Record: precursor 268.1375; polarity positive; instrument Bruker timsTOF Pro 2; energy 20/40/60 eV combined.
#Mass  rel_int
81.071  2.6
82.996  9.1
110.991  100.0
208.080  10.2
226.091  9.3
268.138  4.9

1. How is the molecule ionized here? [M+H]+
2. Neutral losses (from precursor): C3H6 (propene) to 226.091
3. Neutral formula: C14H21NO2S
4. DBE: 5
5. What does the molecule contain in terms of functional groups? amide, thiophene
6. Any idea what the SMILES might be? CC(C)OC1CC(NC(=O)c2ccsc2)C1(C)C
